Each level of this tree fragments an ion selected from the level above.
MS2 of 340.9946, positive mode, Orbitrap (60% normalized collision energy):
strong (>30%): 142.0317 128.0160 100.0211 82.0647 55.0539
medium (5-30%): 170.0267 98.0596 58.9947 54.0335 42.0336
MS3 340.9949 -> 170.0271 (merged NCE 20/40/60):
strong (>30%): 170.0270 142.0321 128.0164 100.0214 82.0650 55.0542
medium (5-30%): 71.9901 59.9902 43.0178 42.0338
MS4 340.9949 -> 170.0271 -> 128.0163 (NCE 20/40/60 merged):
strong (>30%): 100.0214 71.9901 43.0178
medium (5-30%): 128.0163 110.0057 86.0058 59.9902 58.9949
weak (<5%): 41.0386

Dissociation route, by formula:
C13H14BrN2O2S+ -(C6H6BrN)-> C7H8NO2S+ -(C2H2O)-> C5H6NOS+
ADDUCT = [M+H]+
FORMULA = C13H13BrN2O2S
SMILES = Cc1oc(SCC(=O)Nc2ccccc2Br)nc1C
